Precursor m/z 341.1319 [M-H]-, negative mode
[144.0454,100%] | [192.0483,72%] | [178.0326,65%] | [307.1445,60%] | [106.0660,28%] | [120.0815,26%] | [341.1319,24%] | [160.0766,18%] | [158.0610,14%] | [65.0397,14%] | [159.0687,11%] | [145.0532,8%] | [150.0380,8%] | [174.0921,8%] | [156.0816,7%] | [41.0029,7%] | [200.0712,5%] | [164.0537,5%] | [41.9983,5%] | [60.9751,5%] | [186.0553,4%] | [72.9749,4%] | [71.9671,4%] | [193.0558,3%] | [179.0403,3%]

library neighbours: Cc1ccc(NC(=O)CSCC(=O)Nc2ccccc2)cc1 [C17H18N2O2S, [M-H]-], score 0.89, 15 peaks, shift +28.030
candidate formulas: C16H26ClF3S (-1.2 ppm), C20H23O3P (+2.0 ppm), C19H22N2O2S (-3.0 ppm); 34 CHNOPSFCl formulas within 5 ppm
formula: C19H22N2O2S
precursor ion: C19H21N2O2S-
smiles: CCc1ccccc1NC(=O)CSCC(=O)Nc1ccc(C)cc1
instrument: Orbitrap ID-X, MSn scans merged into one pseudo-MS2
collision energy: NCE 20/30/40/60 merged
